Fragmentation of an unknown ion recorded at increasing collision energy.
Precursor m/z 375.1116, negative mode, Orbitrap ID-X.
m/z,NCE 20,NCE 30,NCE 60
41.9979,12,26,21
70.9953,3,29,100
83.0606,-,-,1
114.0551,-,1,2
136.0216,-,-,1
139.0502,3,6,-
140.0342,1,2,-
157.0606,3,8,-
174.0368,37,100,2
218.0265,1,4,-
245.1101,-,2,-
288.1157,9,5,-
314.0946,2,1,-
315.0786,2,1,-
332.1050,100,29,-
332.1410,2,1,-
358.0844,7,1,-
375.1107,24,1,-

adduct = [M-H]-
fragments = 332.1050 C16H18N3O3S-, 174.0368 C10H8NS-, 41.9979 CNO-
formula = C17H20N4O4S
smiles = Cc1nc(-c2ccccc2)sc1C(=O)NC(CCCNC(N)=O)C(=O)O
name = EiM08-03954
